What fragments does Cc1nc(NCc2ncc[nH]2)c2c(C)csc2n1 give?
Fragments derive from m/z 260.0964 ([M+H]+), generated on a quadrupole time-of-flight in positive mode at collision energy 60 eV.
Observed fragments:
180.0592 8 C8H10N3S+
163.0327 100 C8H7N2S+
148.0092 16 C7H4N2S+
139.0325 7
136.0219 48
122.0062 8
109.0109 5
106.0522 6
105.0451 8
94.9954 5
81.0452 70 C4H5N2+
78.0345 8
